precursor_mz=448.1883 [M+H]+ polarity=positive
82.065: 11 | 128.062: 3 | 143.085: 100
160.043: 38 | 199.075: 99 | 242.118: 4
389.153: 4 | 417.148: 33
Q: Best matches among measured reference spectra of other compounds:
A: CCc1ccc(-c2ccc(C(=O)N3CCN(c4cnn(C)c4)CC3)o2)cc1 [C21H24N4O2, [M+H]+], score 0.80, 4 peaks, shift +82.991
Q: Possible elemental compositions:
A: C15H32ClFN5O5P (-0.8 ppm), C17H27ClF5N5O (-3.1 ppm), C22H29N3O5S (-4.0 ppm), C18H25F4N7S (-4.0 ppm); 86 CHNOPSFCl formulas within 5 ppm
Q: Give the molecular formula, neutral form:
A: C22H29N3O5S
Q: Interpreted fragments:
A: 417.148 C21H25N2O5S+, 199.075 C13H11O2+, 160.043 C6H10NO2S+, 143.085 C11H11+, 82.065 C5H8N+
Q: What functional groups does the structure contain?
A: amide, sulfonamide, benzene ring, pyrrolidine, furan
Q: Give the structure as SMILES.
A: CCc1ccc(-c2ccc(C(=O)N(CC(=O)NC)CC3CCN(S(C)(=O)=O)C3)o2)cc1
Q: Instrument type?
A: Orbitrap ID-X
Q: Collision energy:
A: stepped or merged NCE 15/20/60
